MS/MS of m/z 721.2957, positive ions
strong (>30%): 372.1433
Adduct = [2M+Na]+
Formula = C19H19N5O2
Precursor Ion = C38H38N10NaO4+
Fragments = 372.1433 C19H19N5NaO2+
Instrument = Bruker timsTOF Pro 2
Collision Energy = stepped 20/40/60 eV
Ccs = 268.1
